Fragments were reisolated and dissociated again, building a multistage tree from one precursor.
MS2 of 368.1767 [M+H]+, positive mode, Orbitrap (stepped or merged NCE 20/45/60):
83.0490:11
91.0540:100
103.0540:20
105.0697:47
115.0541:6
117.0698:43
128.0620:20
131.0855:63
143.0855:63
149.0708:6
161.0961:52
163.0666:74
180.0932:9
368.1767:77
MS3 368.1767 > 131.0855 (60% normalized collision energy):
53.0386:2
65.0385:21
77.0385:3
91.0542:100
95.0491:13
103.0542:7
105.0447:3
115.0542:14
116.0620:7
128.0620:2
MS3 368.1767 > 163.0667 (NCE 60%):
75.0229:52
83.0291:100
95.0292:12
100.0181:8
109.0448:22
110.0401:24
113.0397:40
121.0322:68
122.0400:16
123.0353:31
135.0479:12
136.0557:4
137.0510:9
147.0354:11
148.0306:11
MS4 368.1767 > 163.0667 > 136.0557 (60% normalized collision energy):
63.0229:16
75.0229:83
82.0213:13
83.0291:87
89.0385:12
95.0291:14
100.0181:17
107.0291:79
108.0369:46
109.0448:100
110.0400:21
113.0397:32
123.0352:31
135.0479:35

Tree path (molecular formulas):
C21H23FN3O2+ -(C11H12FN3O2)-> C10H11+
C21H23FN3O2+ -(C12H15NO2)-> C9H8FN2+ -(CHN)-> C8H7FN+
- Give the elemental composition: C21H22FN3O2
- Report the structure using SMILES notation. Cn1c(CNC(=O)C2(c3ccccc3)CCOCC2)nc2cc(F)ccc21
